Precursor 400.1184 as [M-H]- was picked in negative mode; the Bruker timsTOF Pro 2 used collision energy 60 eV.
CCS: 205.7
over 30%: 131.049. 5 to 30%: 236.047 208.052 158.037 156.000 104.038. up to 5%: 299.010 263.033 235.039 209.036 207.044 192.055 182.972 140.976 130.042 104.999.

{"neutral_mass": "401.1255", "precursor_ion": "C19H19ClN5O3-", "fragments": "158.037 C7H9ClNO-", "formula": "C19H20ClN5O3", "rdbe": "12", "groups": "amide; methoxy; benzene ring; aryl chloride", "smiles": "COc1cc(C(=O)Nc2ccc(-n3cnnn3)cc2)cc(Cl)c1OCC(C)C"}
